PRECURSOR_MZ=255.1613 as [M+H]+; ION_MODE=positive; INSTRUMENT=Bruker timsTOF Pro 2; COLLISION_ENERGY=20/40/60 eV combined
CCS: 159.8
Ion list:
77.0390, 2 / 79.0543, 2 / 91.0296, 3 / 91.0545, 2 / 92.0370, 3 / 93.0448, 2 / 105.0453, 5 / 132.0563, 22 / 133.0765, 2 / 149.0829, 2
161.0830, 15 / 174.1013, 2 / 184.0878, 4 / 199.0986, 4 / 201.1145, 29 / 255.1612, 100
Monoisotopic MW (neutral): 254.1531
Ion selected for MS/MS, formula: C15H19N4+
Key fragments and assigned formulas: 201.1145 C11H13N4+; 199.0986 C11H11N4+; 184.0878 C11H10N3+; 161.0830 C8H9N4+; 132.0563 C7H6N3+
State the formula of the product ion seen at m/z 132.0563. C7H6N3+
How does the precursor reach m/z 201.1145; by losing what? C4H6
Formula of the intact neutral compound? C15H18N4
Degree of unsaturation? 9
Groups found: pyrrolidine, pyrimidine
SMILES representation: Cc1nc(N2CC3CC=CCC3C2)c2cc[nH]c2n1
Common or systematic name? 2-{2-methyl-7H-pyrrolo[2,3-d]pyrimidin-4-yl}-2,3,3a,4,7,7a-hexahydro-1H-isoindole
